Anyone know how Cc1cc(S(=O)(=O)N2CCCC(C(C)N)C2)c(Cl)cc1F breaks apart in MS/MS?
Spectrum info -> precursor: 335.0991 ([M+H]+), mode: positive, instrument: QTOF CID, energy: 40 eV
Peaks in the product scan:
Product m/z: 96.081; 107.030; 110.097; 131.007; 143.007; 159.002; 171.013; 190.974; 206.969; 250.011; 318.073
RelativeIntensity: 0.03; 0.02; 0.07; 0.03; 0.47; 0.36; 0.28; 0.04; 1.00; 0.12; 0.04
